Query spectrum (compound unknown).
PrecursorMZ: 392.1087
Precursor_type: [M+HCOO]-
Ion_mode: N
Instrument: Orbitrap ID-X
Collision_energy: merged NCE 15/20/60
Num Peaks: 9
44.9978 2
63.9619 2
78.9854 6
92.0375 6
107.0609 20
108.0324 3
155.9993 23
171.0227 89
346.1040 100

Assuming [M+HCOO]-, subtracting the adduct gives 392.1087 - 44.9982 = 347.1105 Da for the neutral.
39 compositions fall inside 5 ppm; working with C14H19F2N3O3S (-2.9 ppm; RDBE 6).
Fragment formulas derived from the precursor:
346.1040 C14H18F2N3O3S-, loss of formic acid from the adduct (CH2O2)
107.0609 C6H7N2-, loss of C9H13F2NO5S
92.0375 C5H4N2-, loss of C10H16F2NO5S
78.9854 CH3O2S-, loss of C14H17F2N3O3
Pieces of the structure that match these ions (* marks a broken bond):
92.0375 *Nc1cc(*)ccn1
78.9854 *S(C)(=O)=O
Best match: O=C(NCCC1CCC(F)(F)C1)Nc1cc(S(C)(=O)=O)ccn1 [C14H19F2N3O3S]
